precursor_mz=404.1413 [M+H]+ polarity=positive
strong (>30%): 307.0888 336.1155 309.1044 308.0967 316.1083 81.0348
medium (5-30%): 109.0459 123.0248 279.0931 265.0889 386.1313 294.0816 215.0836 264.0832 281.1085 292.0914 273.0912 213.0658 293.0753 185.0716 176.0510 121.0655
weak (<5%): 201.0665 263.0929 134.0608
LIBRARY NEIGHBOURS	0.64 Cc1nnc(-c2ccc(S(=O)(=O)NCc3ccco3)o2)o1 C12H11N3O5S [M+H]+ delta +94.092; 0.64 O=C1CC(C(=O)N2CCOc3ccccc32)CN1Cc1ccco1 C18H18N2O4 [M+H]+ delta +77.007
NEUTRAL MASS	403.1332
FORMULA	C23H18FN3O3
DIAGNOSTIC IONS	109.0459 = fluorobenzyl
SMILES	Cc1ccc(O)c(-c2n[nH]c3c2C(c2ccccc2F)N(Cc2ccco2)C3=O)c1
INSTRUMENT	Bruker timsTOF Pro 2
COLLISION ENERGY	40 eV
CCS	190.5
